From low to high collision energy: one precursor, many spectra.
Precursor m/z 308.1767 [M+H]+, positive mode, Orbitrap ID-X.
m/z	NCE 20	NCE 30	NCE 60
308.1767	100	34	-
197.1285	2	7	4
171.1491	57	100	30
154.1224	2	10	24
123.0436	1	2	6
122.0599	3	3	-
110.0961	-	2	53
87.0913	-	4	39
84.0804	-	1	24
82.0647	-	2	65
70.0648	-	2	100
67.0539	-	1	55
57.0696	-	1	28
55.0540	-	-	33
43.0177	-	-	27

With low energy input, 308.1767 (C16H23FN3O2+) is the prominent product ion; with high energy input, 70.0648 (C4H8N+) is.
Q: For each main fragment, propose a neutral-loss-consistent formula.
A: 171.1491 C9H19N2O+; 154.1224 C9H16NO+; 110.0961 C7H12N+; 87.0913 C4H11N2+; 84.0804 C5H10N+; 82.0647 C5H8N+; 70.0648 C4H8N+; 67.0539 C5H7+
Q: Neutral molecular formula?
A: C16H22FN3O2
Q: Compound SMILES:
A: O=C(Nc1ccccc1F)NC1CCN(C2CCOCC2)C1
